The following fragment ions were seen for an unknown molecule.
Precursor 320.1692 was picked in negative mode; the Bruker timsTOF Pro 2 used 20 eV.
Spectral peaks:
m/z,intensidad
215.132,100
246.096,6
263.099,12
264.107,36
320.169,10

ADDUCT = [M-H]-
FORMULA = C18H27NO2S
SMILES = CC(C)(C)S(=O)Cc1cccc(NC(=O)C2CCCCC2)c1
